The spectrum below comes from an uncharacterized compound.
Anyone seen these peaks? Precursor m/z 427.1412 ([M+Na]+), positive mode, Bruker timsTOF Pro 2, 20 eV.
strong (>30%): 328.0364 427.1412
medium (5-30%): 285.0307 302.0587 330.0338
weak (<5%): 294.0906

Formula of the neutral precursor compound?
C19H24N4O4S
Resolved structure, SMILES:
C1(NC(=O)NC(=O)C(C)Sc2nnc(-c3ccc(OC)cc3)o2)CCCCC1
